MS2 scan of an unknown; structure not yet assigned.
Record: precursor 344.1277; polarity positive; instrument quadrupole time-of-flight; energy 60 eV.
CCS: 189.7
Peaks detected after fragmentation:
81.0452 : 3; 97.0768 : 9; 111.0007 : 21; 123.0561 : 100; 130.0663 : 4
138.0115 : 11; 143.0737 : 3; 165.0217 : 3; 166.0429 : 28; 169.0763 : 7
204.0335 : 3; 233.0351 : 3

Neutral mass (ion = [M+H]+): 344.1277 - 1.0073 = 343.1204 Da.
formula_candidates=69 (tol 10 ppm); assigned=C17H18ClN5O; error=+1.3 ppm; rdbe=11
Peak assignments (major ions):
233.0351 C11H8ClN3O+, loss of C6H11N2
169.0763 C11H9N2+, loss of C6H10ClN3O
123.0561 C6H7N2O+, loss of C11H12ClN3
111.0007 C6H4Cl+, loss of C11H15N5O
97.0768 C5H9N2+, loss of C12H10ClN3O
81.0452 C4H5N2+, loss of C13H14ClN3O
Which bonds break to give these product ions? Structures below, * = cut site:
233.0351 *Cc1c(NC(*)=O)cnn1-c1cccc(Cl)c1
169.0763 *c1cccc(-n2ncc(*)c2CC)c1
123.0561 *C(=O)c1cc(C)nn1C
111.0007 *c1cccc(Cl)c1
In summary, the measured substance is c1c(Cl)cccc1-n1ncc(NC(=O)c2cc(C)nn2C)c1CC, of composition C17H18ClN5O.
